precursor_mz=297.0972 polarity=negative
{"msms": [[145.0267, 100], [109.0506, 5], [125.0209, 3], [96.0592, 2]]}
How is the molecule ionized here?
[M-H]-
Formulas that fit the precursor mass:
C13H13F3N4O (+1.1 ppm), C11H10N10O (+1.9 ppm), C10H22N2O4S2 (+8.0 ppm); 38 CHNOPSFCl formulas within 10 ppm
Formula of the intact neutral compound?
C13H13F3N4O
What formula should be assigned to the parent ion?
C13H12F3N4O-
Single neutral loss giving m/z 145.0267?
C6H8N4O
Inferred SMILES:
Cc1nnc(CNC(=O)c2ccc(C(F)(F)F)cc2)n1C
Which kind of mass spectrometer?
Bruker timsTOF Pro 2
CE:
60 eV
CCS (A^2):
167.7
